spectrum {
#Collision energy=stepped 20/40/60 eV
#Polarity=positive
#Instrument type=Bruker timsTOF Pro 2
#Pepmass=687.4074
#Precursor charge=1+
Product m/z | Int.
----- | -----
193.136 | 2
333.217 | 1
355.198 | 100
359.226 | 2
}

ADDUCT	[2M+Na]+
NEUTRAL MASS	332.2100
FORMULA	C19H28N2O3
RDBE	7
GROUPS	amide; alcohol; tertiary amine; benzene ring; pyrrolidine
SMILES	CCOc1ccc(CC(=O)NC2CCCC2N2CCC(O)C2)cc1
